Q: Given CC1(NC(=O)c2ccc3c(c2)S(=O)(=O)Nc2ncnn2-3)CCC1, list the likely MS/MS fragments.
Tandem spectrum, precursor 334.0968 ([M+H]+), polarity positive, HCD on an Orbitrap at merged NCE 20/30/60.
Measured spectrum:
MAJOR [>30%]	69.0696 [C5H9+]; 249.0078 [C9H5N4O3S+]; 266.0344 [C9H8N5O3S+]
MODERATE [5-30%]	41.0384 [C3H5+]; 130.0396; 132.0553; 175.0613; 334.0972 [C14H16N5O3S+]
